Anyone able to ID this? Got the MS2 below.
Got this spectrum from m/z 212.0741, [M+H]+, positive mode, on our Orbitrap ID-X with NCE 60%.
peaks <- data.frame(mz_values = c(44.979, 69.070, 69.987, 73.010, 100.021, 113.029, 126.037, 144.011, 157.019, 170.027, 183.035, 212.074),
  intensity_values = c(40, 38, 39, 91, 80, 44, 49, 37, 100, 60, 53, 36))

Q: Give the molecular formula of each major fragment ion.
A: 183.035 C8H9NO2S+; 170.027 C7H8NO2S+; 157.019 C6H7NO2S+; 144.011 C5H6NO2S+; 126.037 C6H8NS+; 113.029 C5H7NS+; 100.021 C4H6NS+; 69.070 C5H9+
Q: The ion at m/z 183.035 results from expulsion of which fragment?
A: C2H5
Q: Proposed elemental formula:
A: C10H13NO2S
Q: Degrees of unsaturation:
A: 5
Q: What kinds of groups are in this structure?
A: carboxylic acid; thiazole
Q: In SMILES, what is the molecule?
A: OC(=O)c1sc(C2CCCC2)nc1C
